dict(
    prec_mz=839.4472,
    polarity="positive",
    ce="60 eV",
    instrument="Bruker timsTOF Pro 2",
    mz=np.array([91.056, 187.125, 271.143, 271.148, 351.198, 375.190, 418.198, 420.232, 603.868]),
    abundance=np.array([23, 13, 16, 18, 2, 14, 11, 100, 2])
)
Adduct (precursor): [2M+H]+
Formula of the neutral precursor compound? C25H29N3O3
Structural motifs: ester; amide; benzene ring; pyrazole
Translate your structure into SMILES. CCOC(=O)C(NC(=O)c1cccc(C)c1C)c1c(C)nn(Cc2ccccc2)c1C
